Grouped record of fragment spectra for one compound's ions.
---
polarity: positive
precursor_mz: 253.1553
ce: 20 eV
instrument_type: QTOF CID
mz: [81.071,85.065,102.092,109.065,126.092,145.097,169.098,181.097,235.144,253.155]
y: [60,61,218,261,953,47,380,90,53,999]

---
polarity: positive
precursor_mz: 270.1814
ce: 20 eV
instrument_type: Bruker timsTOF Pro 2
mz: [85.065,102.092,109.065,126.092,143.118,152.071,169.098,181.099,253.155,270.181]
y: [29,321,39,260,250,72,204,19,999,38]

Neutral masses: 269.1746 from 253.1553 as [M+H-NH3]+, 269.1741 from 270.1814 as [M+H]+.
formula: C13H23N3O3
fragments: from the [M+H-NH3]+ precursor, 181.097 C9H13N2O2+; 169.098 C8H13N2O2+; 126.092 C7H12NO+; 109.065 C7H9O+; 102.092 C5H12NO+
smiles: NC(=O)C1CCCCC1NC(=O)NCC1CCCO1
